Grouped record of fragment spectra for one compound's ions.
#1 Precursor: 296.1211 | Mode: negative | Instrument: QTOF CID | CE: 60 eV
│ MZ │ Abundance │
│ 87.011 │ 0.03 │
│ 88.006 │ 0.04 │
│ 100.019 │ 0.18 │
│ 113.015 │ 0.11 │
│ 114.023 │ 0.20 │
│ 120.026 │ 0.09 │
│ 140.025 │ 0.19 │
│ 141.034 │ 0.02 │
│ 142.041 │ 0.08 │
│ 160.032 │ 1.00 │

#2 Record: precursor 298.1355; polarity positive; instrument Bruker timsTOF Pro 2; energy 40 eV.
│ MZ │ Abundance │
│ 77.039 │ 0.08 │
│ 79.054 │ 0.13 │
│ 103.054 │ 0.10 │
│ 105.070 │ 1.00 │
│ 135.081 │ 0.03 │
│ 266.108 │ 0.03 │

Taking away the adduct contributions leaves 297.1284 from 296.1211 as [M-H]-, 297.1282 from 298.1355 as [M+H]+.
FORMULA: C17H16FN3O
FRAGMENTS: from the [M-H]- precursor, 160.032 C8H3FN3-, 142.041 C8H4N3-, 140.025 C8H2N3-
SMILES: COCc1cccc(CNc2ncnc3c(F)cccc23)c1
